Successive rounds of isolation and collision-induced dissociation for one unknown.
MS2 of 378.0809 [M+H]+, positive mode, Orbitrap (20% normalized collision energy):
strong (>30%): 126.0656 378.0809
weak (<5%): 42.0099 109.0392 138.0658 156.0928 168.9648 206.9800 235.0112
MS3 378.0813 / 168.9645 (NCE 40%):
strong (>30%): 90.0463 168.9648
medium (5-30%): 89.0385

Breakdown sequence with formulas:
C17H21BrN3O2+, minus C10H15N3O2 gives C7H6Br+
FORMULA: C17H20BrN3O2
SMILES: Brc1cccc(C2(CNc3nnc(C4CC4)o3)CCOCC2)c1
